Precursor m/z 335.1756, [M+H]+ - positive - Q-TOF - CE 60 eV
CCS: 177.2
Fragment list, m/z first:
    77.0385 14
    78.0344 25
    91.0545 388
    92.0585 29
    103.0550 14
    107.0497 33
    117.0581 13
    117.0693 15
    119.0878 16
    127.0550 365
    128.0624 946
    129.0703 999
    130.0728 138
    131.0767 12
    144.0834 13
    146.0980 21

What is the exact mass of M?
334.1681
Parent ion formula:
C21H23N2O2+
Which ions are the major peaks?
129.0703 C10H9+, 128.0624 C10H8+, 127.0550 C10H7+, 107.0497 C7H7O+, 91.0545 C7H7+
Fragment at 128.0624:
C10H8+
Neutral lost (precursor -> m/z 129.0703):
C11H14N2O2
Signature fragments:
91.0545 = benzyl/tropylium
Neutral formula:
C21H22N2O2
RDB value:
12
Detected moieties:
urea; benzene ring
Assigned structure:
CC(NC(=O)NC1C2Cc3ccccc3C21)C1COc2ccccc21
